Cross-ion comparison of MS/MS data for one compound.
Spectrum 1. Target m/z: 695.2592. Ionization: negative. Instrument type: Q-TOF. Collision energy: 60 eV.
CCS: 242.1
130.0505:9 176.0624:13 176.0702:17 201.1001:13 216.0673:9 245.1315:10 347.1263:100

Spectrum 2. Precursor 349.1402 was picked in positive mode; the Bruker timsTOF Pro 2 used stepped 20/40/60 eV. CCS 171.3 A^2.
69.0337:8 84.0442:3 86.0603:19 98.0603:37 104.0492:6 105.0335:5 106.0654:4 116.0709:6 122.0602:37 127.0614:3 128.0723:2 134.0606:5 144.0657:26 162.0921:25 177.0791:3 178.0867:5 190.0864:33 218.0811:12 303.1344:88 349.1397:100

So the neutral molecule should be 348.1332 from 695.2592 as [2M-H]-, 348.1329 from 349.1402 as [M+H]+.
Formula	C17H20N2O6
Fragments	from the [2M-H]- precursor, 347.1263 C17H19N2O6-, 245.1315 C14H17N2O2-, 216.0673 C12H10NO3-, 176.0702 C10H10NO2-, 130.0505 C5H8NO3-
Smiles	C1COC(C(=O)O)CN1C(=O)COc1cccc(N2CCCC2=O)c1
Name	4-{2-[3-(2-oxopyrrolidin-1-yl)phenoxy]acetyl}morpholine-2-carboxylic acid
